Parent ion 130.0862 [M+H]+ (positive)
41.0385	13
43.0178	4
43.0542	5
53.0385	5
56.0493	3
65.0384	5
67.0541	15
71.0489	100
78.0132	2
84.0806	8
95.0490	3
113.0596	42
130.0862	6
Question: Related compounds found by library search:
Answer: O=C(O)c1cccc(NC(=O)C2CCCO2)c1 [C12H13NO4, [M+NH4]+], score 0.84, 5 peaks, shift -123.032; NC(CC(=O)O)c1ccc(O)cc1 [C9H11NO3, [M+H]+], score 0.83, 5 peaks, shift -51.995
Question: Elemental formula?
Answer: C6H11NO2
Question: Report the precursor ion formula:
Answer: C6H12NO2+
Question: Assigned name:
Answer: vigabatrin
Question: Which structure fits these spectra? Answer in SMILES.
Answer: OC(=O)CCC(N)C=C
Question: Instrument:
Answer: Orbitrap ID-X
Question: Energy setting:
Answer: NCE 15/20/60 merged
